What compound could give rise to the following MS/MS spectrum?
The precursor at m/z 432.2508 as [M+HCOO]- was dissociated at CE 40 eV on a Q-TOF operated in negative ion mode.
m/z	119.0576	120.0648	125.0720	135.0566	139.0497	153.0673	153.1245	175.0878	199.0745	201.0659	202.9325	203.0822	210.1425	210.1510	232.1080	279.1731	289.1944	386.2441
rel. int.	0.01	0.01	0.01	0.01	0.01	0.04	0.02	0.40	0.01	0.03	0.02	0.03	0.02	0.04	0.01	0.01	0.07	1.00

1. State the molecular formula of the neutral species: C22H33N3O3
2. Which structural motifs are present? amide; alcohol; pyridine; pyrrolidine
3. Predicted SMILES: CC(C)(C)C1CCC(O)(CNC(=O)C2CCCN2C(=O)c2ccccn2)CC1
